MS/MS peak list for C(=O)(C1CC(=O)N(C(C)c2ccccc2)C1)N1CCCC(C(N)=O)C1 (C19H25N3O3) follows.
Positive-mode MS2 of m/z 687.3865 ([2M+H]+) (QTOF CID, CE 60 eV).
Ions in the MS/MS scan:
BIG PEAKS: 105.0703, 211.1078, 223.1079, 240.1352. MID-SIZE PEAKS: 111.0923, 112.0757, 129.1011, 194.0824. SMALL PEAKS: 195.1112, 224.1038.
